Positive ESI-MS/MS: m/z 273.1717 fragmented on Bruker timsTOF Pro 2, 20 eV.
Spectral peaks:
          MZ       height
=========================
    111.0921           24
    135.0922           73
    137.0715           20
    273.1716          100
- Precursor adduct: [M+H]+
- Neutral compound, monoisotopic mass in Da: 272.1637
- So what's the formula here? C15H20N4O
- Which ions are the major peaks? 137.0715 C7H9N2O+; 135.0922 C8H11N2+; 111.0921 C6H11N2+
- Please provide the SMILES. CCN(Cc1ccncc1)C(=O)c1c(C)nn(C)c1C
- Putative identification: N-ethyl-1,3,5-trimethyl-N-[(pyridin-4-yl)methyl]-1H-pyrazole-4-carboxamide
